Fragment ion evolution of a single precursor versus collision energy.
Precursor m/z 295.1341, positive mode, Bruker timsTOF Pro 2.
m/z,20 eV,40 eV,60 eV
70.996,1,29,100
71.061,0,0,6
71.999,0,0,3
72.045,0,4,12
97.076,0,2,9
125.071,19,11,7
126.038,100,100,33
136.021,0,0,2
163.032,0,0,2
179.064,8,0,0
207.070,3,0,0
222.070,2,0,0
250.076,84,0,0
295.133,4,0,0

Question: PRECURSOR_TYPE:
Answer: [M+H]+
Question: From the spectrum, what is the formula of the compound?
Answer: C12H18N6OS
Question: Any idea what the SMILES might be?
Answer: CCc1nc(Cn2cc(CNC(=O)N(C)C)nn2)cs1
